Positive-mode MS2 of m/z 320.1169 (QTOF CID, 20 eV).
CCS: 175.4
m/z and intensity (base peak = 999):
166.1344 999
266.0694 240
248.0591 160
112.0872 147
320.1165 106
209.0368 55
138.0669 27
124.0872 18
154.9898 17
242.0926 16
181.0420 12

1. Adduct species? [M+H]+
2. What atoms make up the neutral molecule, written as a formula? C16H18ClN3O2
3. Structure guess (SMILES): Cc1n[nH]c(NC(=O)c2c(Cl)cccc2OCC2CC2)c1C
4. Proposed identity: 2-chloro-6-(cyclopropylmethoxy)-N-(3,4-dimethyl-1H-pyrazol-5-yl)benzamide
